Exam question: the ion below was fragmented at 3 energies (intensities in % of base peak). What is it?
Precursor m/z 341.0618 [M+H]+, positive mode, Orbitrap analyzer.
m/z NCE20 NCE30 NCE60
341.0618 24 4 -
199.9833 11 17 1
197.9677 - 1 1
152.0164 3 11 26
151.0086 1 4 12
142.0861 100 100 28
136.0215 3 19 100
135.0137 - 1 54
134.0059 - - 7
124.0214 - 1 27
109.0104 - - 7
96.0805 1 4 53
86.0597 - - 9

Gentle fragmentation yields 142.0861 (C7H12NO2+) as the main ion, while stronger fragmentation makes 136.0215 (C7H6NS+) the main ion.
- Which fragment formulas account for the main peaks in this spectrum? 199.9833 C7H6NO2S2+; 142.0861 C7H12NO2+; 136.0215 C7H6NS+; 135.0137 C7H5NS+; 96.0805 C6H10N+
- Chemical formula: C14H16N2O4S2
- Which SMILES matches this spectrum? CCC1C(C(=O)O)CCN1S(=O)(=O)c1cnc2ccsc2c1
